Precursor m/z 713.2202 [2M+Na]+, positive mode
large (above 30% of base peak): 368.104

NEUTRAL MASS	345.1147
FORMULA	C17H19N3O3S
INSTRUMENT	Bruker timsTOF Pro 2
COLLISION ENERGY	20/40/60 eV combined
CCS	266.0
